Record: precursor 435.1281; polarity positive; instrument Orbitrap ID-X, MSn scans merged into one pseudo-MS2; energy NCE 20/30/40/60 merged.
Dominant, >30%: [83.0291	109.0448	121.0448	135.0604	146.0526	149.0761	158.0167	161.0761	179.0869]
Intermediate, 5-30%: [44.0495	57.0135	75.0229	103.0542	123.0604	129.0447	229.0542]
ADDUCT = [M+H]+
FORMULA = C22H21ClF2N2O3
SMILES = O=C1C(NC(=O)C2(c3ccc(F)cc3)CCOCC2)CCN1c1ccc(Cl)c(F)c1
